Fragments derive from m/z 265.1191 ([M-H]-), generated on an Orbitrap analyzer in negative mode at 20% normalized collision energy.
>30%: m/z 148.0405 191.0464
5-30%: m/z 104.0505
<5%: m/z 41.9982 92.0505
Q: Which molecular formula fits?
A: C13H18N2O4
Q: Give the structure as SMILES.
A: CC(C)(C)OC(=O)NC(Cc1ccncc1)C(=O)O
